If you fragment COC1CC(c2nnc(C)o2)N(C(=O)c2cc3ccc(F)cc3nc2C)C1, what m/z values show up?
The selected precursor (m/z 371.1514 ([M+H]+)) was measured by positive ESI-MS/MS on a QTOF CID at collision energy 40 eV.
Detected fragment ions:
mass         RA           assignment
======================================
133.046      3
134.042      3
158.041      2            C10H5FN+
160.057      70           C10H7FN+
188.051      100          C11H7FNO+
213.047      5            C12H6FN2O+
280.089      3
CCS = 183.8
